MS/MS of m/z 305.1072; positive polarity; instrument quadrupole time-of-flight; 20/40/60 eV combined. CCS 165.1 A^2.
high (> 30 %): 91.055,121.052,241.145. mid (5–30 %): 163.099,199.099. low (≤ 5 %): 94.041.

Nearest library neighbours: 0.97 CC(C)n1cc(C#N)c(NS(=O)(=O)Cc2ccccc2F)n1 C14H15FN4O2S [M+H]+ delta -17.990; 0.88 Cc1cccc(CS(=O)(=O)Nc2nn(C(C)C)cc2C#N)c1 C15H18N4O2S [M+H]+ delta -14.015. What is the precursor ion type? [M+H]+. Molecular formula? C14H16N4O2S. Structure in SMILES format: CC(C)n1cc(C#N)c(NS(=O)(=O)Cc2ccccc2)n1. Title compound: N-[4-cyano-1-(propan-2-yl)-1H-pyrazol-3-yl]-1-phenylmethanesulfonamide.
